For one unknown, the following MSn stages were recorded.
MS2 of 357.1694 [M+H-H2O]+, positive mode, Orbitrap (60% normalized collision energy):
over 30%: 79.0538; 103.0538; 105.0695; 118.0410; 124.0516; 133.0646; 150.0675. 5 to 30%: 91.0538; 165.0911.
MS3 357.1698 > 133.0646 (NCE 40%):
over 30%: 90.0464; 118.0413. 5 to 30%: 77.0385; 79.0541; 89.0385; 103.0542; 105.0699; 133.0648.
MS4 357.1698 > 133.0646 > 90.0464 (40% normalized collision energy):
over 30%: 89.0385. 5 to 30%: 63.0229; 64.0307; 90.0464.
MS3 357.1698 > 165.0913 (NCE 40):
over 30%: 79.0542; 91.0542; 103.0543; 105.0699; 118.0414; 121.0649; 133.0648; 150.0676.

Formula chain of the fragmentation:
C21H25O5+ -(C12H16O4)-> C9H9O+ -(C2H3O)-> C7H6+
C21H25O5+ -(C11H12O3)-> C10H13O2+
Suggest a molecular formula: C21H26O6. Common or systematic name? Myrislignan. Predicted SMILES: C=CCc1cc(OC)c(OC(C)C(O)c2ccc(O)c(OC)c2)c(OC)c1.
